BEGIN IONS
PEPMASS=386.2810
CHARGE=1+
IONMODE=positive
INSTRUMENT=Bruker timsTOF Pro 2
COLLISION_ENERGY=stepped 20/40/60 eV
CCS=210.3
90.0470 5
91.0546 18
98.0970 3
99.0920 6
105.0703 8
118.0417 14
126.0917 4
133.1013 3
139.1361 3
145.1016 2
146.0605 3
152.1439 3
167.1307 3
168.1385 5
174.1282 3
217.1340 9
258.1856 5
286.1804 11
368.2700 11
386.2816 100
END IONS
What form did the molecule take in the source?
[M+H]+
Monoisotopic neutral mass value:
385.2729
What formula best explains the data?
C23H35N3O2
Identify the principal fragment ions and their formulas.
368.2700 C23H34N3O+; 286.1804 C18H24NO2+; 91.0546 C7H7+
Which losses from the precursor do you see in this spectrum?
H2O (water) to 368.2700
Can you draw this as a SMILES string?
C1N(C(=O)c2ccc(CN3CCN(C)CC3)cc2)CC2(CCCC2)OC1(C)C
